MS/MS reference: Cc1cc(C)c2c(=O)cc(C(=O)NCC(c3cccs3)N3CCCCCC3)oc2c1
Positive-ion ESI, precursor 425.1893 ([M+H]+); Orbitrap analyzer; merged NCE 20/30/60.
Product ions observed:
  97.0106 : 9 = C5H5S+
  100.1119 : 100 = C6H14N+
  117.0699 : 45 = C9H9+
  129.0699 : 7 = C10H9+
  145.0649 : 15 = C10H9O+
  149.0598 : 11
  157.0762 : 6
  228.0655 : 7 = C13H10NO3+
  271.0788 : 30
  298.0896 : 38 = C17H16NO2S+
  326.0846 : 62 = C18H16NO3S+
  425.1897 : 6 = C24H29N2O3S+
